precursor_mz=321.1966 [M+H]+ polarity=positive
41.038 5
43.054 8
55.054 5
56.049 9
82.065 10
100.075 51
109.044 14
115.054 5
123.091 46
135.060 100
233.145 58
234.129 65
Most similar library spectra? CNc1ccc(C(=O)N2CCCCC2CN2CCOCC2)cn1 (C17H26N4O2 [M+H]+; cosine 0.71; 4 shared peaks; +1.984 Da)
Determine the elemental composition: C18H25FN2O2
Enter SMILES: C1CCN(C(CNC(=O)C(C)C)Cc2cccc(F)c2)C(=O)C1
MS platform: Orbitrap ID-X
Collision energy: NCE 60
